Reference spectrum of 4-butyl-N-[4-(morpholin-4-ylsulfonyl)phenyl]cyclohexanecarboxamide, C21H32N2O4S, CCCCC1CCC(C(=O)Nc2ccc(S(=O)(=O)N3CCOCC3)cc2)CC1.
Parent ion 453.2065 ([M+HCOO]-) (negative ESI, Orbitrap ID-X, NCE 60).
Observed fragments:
122.024, 31 / 123.032, 44 / 134.024, 5 / 150.019, 5 / 155.004, 3 / 181.991, 7 / 214.123, 3 / 241.064, 6 / 257.177, 100 / 273.172, 14 / 289.167, 4 / 407.200, 52
